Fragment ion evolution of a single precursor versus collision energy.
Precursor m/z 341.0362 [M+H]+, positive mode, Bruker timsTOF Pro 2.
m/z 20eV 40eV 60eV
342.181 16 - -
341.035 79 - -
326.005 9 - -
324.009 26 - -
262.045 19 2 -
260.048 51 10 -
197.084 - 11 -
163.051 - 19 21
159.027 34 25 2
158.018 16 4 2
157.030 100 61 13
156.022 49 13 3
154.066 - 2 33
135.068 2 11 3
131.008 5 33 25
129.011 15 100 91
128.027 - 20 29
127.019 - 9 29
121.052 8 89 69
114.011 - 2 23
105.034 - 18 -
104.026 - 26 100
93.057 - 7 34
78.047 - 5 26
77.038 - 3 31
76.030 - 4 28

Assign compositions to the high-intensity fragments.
324.009 C14H11ClNO4S+, 156.022 C7H7ClNO+, 129.011 C6H6ClO+, 128.027 C6H7ClN+, 114.011 C5H5ClN+, 105.034 C7H5O+, 93.057 C6H7N+, 78.047 C6H6+
What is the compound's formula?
C14H13ClN2O4S
Annotation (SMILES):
COc1ccc(Cl)c(NS(=O)(=O)c2ccc(C(N)=O)cc2)c1
Compound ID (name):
4-[(2-chloro-5-methoxyphenyl)sulfamoyl]benzamide
